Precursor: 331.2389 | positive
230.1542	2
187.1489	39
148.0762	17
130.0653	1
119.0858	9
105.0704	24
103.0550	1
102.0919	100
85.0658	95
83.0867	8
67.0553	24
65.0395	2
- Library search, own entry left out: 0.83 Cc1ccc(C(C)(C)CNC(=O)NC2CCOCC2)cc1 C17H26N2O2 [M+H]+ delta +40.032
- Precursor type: [M+H]+
- What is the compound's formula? C20H30N2O2
- Assign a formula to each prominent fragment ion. 187.1489 C14H19+; 148.0762 C9H10NO+; 119.0858 C9H11+; 105.0704 C8H9+; 102.0919 C5H12NO+; 85.0658 C5H9O+; 83.0867 C6H11+; 67.0553 C5H7+
- Known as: 3-[2-(4-cyclohexylphenyl)ethyl]-1-(oxan-4-yl)urea
- SMILES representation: O=C(NCCc1ccc(C2CCCCC2)cc1)NC1CCOCC1
- Instrument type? Bruker timsTOF Pro 2
- Energy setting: 40 eV
- Collision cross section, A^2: 182.4
